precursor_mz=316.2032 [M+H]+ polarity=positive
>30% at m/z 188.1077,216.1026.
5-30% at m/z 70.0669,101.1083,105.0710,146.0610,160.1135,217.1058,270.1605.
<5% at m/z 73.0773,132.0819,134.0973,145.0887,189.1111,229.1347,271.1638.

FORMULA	C18H25N3O2
FRAGMENTS	270.1605 C16H20N3O+; 216.1026 C13H14NO2+; 188.1077 C12H14NO+; 160.1135 C11H14N+; 146.0610 C9H8NO+; 105.0710 C8H9+; 101.1083 C5H13N2+; 70.0669 C4H8N+
SMILES	Cc1ccc(N2CCC(C(=O)N(C)C3CCNC3)C2=O)cc1C
INSTRUMENT	Bruker timsTOF Pro 2
COLLISION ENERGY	40 eV
CCS	187.5
